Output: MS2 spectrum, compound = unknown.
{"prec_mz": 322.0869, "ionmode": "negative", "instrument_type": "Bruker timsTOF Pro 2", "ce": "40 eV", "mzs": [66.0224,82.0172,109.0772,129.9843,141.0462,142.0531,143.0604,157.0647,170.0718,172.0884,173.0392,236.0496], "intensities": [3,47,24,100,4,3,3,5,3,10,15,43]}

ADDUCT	[M-H]-
FORMULA	C14H17N3O4S
SMILES	CC(C)n1cnc(S(=O)(=O)N(C)c2ccccc2C(=O)O)c1
